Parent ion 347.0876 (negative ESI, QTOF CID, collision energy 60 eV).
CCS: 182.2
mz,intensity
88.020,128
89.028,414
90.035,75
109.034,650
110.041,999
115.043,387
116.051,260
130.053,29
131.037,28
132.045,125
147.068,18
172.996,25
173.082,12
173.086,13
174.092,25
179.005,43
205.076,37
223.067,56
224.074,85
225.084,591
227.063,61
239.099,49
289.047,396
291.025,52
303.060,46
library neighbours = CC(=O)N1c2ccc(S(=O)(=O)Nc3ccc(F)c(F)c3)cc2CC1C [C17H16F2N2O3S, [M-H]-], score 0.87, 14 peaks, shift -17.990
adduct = [M-H]-
neutral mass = 348.0944
formula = C17H17FN2O3S
fragments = 289.047 C14H10FN2O2S-; 115.043 C8H5N-; 110.041 C6H5FN-
name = 1-acetyl-N-(3-fluorophenyl)-2-methyl-2,3-dihydro-1H-indole-5-sulfonamide
smiles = CC(=O)N1c2ccc(S(=O)(=O)Nc3cccc(F)c3)cc2CC1C
